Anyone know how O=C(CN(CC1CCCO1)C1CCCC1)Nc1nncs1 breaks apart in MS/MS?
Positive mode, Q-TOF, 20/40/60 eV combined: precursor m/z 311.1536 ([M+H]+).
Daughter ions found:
mz: [182.155, 311.154, 114.092, 70.065, 210.149, 243.091, 83.049, 85.065, 96.081, 102.012]
intensity: [1.00, 0.64, 0.35, 0.30, 0.06, 0.04, 0.04, 0.03, 0.03, 0.02]
